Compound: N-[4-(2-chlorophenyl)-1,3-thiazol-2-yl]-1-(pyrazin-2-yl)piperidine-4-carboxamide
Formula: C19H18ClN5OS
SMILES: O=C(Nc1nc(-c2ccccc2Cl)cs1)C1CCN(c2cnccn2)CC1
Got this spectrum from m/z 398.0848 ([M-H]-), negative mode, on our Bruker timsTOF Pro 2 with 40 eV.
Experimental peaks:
94.0423; 5 / 173.0181; 33 / 188.0810; 4 / 208.9943; 80 / 230.1052; 100 / 362.1088; 3 / 398.0871; 65
Collision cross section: 202.4
